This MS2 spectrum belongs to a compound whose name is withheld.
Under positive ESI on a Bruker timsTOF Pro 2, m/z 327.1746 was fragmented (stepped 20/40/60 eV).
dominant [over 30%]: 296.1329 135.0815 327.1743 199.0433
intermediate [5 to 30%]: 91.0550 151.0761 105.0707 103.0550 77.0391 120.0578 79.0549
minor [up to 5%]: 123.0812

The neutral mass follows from [M+H]+ as 327.1746 - 1.0073 = 326.1673 Da.
Only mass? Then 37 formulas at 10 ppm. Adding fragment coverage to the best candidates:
C16H24ClFN4 -0.1 ppm, 99%
C13H27FN2O4S -0.7 ppm, 97%
C14H20F2N6O +2.0 ppm, 95%
C16H26N2O3S +2.8 ppm, 100%
C14H23FN6S -4.8 ppm, 100%
Coverage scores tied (C16H26N2O3S, C14H23FN6S); formula set to C16H26N2O3S (+2.8 ppm, RDBE 5).
Product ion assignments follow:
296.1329 C15H22NO3S+, loss of methylamine (CH5N)
199.0433 C9H11O3S+, loss of C7H16N2
135.0815 C9H11O+, loss of C7H16N2O2S
105.0707 C8H9+, loss of C8H18N2O3S
91.0550 C7H7+, loss of C9H20N2O3S
Best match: CNCC1CCN(S(=O)(=O)c2cc(C)c(OC)cc2C)CC1 [C16H26N2O3S]
